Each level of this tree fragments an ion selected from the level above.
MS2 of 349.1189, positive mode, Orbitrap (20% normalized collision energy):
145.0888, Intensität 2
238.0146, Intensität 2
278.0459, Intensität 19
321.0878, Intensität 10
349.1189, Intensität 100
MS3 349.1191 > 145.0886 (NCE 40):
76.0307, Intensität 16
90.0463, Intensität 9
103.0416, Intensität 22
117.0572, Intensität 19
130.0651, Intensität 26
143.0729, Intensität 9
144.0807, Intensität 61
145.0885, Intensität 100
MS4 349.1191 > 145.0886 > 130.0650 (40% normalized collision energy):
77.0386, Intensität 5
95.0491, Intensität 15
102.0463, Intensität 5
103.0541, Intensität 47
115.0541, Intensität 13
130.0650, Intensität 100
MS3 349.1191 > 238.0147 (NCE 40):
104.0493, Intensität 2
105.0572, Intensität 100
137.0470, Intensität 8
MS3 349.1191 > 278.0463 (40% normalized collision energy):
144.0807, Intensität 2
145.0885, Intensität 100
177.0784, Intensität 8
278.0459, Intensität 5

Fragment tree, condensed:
C15H20F3N2O2S+ -(C5H9F3NO2S)-> C10H11N+ -(CH3)-> C9H8N+
C15H20F3N2O2S+ -(C7H13N)-> C8H7F3NO2S+
C15H20F3N2O2S+ -(C4H9N)-> C11H11F3NO2S+
- Ion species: [M+H]+
- Elemental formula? C15H19F3N2O2S
- Structure, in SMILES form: FC(F)(F)S(=O)(=O)c1ccc(N2CCC(N3CCCC3)C2)cc1
